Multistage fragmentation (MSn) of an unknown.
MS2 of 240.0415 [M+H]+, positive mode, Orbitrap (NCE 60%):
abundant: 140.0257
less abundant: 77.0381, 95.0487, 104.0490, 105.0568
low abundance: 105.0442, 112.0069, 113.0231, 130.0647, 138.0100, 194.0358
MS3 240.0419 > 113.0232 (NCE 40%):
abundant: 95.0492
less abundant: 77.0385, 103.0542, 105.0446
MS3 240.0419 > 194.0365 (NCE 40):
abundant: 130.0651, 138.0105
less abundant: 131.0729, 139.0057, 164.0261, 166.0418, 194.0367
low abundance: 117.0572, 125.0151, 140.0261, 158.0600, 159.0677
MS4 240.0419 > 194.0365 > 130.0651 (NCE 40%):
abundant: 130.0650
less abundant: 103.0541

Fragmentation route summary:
C11H11ClNO3+ -(C6H6ClN)-> C5H5O3+
C11H11ClNO3+ -(CH2O2)-> C10H9ClNO+ -(CHClO)-> C9H8N+
1. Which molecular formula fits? C11H10ClNO3
2. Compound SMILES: O=C(O)C1CC(=O)N(c2ccccc2Cl)C1
